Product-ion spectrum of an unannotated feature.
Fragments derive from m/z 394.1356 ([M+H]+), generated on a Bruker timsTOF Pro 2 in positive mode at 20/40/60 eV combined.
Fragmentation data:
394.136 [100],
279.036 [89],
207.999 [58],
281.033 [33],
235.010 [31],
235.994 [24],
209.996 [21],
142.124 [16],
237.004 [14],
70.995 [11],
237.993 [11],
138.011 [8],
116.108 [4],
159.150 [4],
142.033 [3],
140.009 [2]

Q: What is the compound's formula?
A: C19H24ClN3O2S
Q: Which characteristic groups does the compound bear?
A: amide, alcohol, tertiary amine, benzene ring, piperidine, thiazole, aryl chloride
Q: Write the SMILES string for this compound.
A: O=C(Cc1csc(-c2ccccc2Cl)n1)NCCN1CCC(CO)CC1
